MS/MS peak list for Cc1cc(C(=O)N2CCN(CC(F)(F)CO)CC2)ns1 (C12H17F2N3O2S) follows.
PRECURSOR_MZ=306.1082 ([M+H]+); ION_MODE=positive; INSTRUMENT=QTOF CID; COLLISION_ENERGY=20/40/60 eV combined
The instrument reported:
```
70.995 [8]
98.006 [44] [C4H4NS+]
125.017 [11] [C5H5N2S+]
126.001 [75] [C5H4NOS+]
127.997 [4]
138.073 [6] [C5H10F2NO+]
164.052 [7] [C6H8F2NO2+]
169.044 [25]
195.059 [24] [C9H11N2OS+]
219.040 [5]
263.066 [53] [C10H13F2N2O2S+]
306.109 [100] [C12H18F2N3O2S+]
```
